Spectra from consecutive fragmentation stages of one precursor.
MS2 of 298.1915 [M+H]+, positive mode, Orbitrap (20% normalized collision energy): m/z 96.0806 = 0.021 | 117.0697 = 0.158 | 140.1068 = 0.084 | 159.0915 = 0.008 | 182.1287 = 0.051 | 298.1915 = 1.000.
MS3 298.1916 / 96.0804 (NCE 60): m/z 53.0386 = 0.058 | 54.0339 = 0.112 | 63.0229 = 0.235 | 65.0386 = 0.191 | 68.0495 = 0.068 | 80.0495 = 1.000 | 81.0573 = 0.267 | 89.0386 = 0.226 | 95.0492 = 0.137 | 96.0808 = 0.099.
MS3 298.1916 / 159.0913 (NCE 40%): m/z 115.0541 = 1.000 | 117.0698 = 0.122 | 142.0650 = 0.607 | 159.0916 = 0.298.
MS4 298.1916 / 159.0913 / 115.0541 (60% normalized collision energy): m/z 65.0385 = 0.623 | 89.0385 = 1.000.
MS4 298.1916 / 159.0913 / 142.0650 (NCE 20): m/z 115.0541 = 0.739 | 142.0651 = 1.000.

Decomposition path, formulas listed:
C18H24N3O+, minus C12H14N2O gives C6H10N+
C18H24N3O+, minus C8H13NO gives C10H11N2+, minus CH4N2 gives C9H7+
C18H24N3O+, minus C8H13NO gives C10H11N2+, minus H3N gives C10H8N+
Q: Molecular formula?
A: C18H23N3O
Q: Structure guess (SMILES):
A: C1CCNCC1CCc1nc(C2CCc3ccccc32)no1
